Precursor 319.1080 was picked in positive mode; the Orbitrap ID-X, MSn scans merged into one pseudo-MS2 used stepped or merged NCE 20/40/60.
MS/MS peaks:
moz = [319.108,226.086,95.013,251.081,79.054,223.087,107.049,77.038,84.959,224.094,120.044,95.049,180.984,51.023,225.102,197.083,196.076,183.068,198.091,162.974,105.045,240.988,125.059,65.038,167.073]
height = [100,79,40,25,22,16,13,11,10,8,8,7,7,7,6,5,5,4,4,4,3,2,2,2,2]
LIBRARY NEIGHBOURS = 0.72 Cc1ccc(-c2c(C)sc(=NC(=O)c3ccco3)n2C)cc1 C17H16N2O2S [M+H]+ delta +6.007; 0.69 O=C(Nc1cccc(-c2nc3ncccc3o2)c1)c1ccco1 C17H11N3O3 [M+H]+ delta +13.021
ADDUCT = [M+H]+
CANDIDATE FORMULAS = C19H14N2O3 (+0.9 ppm), C14H15ClN6O (+3.6 ppm), C13H15N6O2P (+4.1 ppm); 35 CHNOPSFCl formulas within 5 ppm
FORMULA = C19H14N2O3
PRECURSOR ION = C19H15N2O3+
DIAGNOSTIC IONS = 77.038 = phenyl
SMILES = Cc1ccc2nc(-c3ccc(NC(=O)c4ccco4)cc3)oc2c1
NAME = N-[4-(6-methyl-1,3-benzoxazol-2-yl)phenyl]-2-furamide
